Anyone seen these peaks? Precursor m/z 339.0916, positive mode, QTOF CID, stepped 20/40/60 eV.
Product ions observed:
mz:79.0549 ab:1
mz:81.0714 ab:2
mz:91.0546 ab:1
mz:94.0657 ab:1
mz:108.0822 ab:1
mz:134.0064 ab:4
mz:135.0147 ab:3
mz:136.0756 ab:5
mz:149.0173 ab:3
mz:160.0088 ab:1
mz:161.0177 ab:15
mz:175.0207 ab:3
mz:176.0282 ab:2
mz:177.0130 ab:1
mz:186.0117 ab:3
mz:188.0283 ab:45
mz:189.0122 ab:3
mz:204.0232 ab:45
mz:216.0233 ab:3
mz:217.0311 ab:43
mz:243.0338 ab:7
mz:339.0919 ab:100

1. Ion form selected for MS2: [M+H]+
2. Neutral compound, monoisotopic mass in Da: 338.0837
3. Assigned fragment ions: 204.0232 C9H6N3OS+; 188.0283 C9H6N3S+; 186.0117 C9H4N3S+; 136.0756 C8H10NO+
4. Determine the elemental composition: C17H14N4O2S
5. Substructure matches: pyridine; thiophene; pyrimidine
6. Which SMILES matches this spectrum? O=c1c2sc3ncccc3c2ncn1Cc1noc2c1CCCC2
